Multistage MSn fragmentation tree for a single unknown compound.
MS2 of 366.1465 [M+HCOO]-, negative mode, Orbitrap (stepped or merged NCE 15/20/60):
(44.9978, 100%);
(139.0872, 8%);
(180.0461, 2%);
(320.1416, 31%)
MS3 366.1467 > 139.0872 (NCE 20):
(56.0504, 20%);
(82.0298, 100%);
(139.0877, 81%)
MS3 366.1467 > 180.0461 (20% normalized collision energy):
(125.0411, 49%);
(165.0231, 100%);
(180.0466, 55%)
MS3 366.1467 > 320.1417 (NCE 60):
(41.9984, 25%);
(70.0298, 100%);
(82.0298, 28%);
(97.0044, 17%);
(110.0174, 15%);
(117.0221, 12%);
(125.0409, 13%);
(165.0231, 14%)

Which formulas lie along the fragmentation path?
C17H21FN3O5- -(C10H10FNO4)-> C7H11N2O-
C17H21FN3O5- -(C8H14N2O3)-> C9H7FNO2-
C17H21FN3O5- -(CH2O2)-> C16H19FN3O3-
formula: C16H20FN3O3
smiles: COc1cc(F)cc(CNC(=O)N2CCN(C3CC3)C(=O)C2)c1
